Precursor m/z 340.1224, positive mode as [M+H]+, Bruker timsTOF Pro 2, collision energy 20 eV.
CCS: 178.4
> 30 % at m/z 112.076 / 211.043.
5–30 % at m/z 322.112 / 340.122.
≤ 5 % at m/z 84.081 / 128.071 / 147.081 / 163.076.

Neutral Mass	339.1140
Formula	C16H21NO5S
Smiles	CN(C1CC(C(=O)O)C1)S(=O)(=O)c1ccc2c(c1)CC(C)(C)O2
